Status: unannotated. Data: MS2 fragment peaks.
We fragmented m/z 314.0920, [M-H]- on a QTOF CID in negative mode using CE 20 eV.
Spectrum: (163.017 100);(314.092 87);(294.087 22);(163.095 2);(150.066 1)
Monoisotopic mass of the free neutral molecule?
315.0995
Composition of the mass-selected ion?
C14H12F4N3O-
Formula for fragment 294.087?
C14H11F3N3O-
In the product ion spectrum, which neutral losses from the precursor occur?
FH (hydrogen fluoride) to 294.087
What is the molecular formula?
C14H13F4N3O
What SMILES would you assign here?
Cc1nn(C)c(NC(=O)c2ccc(F)cc2C(F)(F)F)c1C
